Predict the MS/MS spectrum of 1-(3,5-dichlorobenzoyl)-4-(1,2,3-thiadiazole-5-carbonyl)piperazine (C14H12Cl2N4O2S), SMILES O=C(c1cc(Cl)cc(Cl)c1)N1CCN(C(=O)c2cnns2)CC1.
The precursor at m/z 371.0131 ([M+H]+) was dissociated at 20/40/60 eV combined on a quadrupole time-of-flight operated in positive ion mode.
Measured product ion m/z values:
high, 30-100%: [144.9614 [C6H3Cl2+]	172.9577]
mid, 5-30%: [215.9983 [C9H8Cl2NO+]	285.0211]
low, 0-5%: [108.9850	259.0431	371.0116 [C14H13Cl2N4O2S+]]
Ion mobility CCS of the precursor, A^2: 188.2
